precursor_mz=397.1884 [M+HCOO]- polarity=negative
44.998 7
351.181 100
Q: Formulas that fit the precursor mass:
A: C20H24N4O2 (+0.8 ppm), C20H32OS2 (+2.1 ppm), C15H25ClN8 (+3.2 ppm); 20 CHNOPSFCl formulas within 5 ppm
Q: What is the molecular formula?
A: C20H24N4O2
Q: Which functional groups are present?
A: amide; benzene ring; pyrazole
Q: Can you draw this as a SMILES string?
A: Cc1oc(-c2ccc(NC(=O)CC(C)(C)C)cc2)nc1Cn1cccn1
Q: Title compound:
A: 3,3-DIMETHYL-N-(4-{5-METHYL-4-[(1H-PYRAZOL-1-YL)METHYL]-1,3-OXAZOL-2-YL}PHENYL)BUTANAMIDE
Q: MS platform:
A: Orbitrap ID-X
Q: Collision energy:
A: NCE 20%
